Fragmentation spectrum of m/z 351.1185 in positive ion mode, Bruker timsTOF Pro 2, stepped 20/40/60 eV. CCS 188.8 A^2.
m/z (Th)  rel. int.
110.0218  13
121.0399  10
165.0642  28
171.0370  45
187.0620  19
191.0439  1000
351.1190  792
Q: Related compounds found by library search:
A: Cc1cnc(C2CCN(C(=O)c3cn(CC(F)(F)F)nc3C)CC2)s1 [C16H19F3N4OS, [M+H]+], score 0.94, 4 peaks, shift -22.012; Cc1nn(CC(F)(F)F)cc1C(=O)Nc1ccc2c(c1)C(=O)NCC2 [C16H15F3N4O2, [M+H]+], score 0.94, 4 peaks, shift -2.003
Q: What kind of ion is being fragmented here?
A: [M+H]+
Q: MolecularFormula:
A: C15H13F3N6O
Q: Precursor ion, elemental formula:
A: C15H14F3N6O+
Q: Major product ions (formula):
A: 191.0439 C7H6F3N2O+, 171.0370 C7H5F2N2O+
Q: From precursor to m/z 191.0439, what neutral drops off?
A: C8H8N4
Q: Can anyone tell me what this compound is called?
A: 3-methyl-N-[3-(4H-1,2,4-triazol-3-yl)phenyl]-1-(2,2,2-trifluoroethyl)-1H-pyrazole-4-carboxamide
Q: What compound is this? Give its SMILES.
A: Cc1nn(CC(F)(F)F)cc1C(=O)Nc1cccc(-c2nnc[nH]2)c1
